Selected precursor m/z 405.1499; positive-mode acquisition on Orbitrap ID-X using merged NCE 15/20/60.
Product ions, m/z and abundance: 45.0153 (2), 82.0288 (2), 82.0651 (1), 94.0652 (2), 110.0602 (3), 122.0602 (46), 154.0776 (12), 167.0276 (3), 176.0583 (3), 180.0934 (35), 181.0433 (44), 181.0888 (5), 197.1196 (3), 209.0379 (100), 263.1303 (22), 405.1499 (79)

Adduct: [M+H]+
Neutral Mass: 404.1431
Precursor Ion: C18H22FN6O2S+
Fragments: 263.1303 C13H16FN4O+, 209.0379 C9H9N2O2S+, 181.0888 C8H10FN4+, 181.0433 C8H9N2OS+, 180.0934 C9H11FN3+, 154.0776 C7H9FN3+, 122.0602 C7H8NO+
Formula: C18H21FN6O2S
Rdbe: 11
Groups: amide, thioether, piperazine, pyrimidine, aryl fluoride
Smiles: Cc1ncnc(N2CCN(C(=O)CC3CSc4ncc(C)c(=O)n43)CC2)c1F
